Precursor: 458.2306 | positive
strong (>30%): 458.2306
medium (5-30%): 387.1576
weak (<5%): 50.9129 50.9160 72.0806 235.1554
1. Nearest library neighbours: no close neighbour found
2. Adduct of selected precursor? [M+H]+
3. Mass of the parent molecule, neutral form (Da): 457.2245
4. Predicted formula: C24H32ClN5O2
5. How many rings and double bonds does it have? 11
6. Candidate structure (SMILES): CC(C)NCC(C(=O)N1CCN(c2ncnc3c2C(C)CC3O)CC1)c1ccc(Cl)cc1
7. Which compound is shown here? Ipatasertib
8. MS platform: Orbitrap ID-X
9. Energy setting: NCE 15
